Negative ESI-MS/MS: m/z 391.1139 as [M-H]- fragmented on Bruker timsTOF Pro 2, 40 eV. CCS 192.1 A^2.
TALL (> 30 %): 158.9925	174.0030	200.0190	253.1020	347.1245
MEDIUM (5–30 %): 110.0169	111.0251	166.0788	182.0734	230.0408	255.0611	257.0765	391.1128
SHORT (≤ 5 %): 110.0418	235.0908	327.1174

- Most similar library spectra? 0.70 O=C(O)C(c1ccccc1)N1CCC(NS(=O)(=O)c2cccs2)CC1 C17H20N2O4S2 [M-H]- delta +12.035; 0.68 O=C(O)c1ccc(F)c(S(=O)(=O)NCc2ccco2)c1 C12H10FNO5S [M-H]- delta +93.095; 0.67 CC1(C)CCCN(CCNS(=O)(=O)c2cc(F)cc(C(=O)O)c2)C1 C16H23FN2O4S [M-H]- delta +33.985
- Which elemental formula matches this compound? C19H21FN2O4S
- NEUTRAL_LOSSES: CO2 (carbon dioxide) to 347.1245
- In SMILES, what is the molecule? O=C(O)c1ccc(CN2CCC(NS(=O)(=O)c3ccc(F)cc3)CC2)cc1
